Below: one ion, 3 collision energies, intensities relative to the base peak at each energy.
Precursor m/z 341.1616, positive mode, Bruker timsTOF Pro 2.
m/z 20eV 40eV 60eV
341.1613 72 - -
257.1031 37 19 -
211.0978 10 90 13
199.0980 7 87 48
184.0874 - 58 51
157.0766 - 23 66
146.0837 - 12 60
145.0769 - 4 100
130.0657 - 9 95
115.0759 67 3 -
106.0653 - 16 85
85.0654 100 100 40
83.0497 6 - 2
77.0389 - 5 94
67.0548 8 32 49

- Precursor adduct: [M+H]+
- What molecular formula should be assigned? C18H20N4O3
- Putative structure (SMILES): O(CC(=O)Nc1c(C)c(C#N)nn1-c1ccccc1)CC1CCCO1
- Which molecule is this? N-(3-cyano-4-methyl-1-phenyl-1H-pyrazol-5-yl)-2-[(oxolan-2-yl)methoxy]acetamide
